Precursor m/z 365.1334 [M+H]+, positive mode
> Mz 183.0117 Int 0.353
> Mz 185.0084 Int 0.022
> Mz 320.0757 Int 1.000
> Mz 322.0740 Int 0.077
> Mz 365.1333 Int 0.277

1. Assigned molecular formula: C18H21FN2O3S
2. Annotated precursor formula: C18H22FN2O3S+
3. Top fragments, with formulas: 320.0757 C16H15FNO3S+; 183.0117 C8H7O3S+
4. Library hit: N-[2-(dimethylamino)-2-(3-fluorophenyl)ethyl]-3-methanesulfonylbenzamide
5. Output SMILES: CN(C)C(CNC(=O)c1cccc(S(C)(=O)=O)c1)c1cccc(F)c1
6. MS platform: Bruker timsTOF Pro 2
7. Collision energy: 20 eV
8. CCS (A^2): 192.7
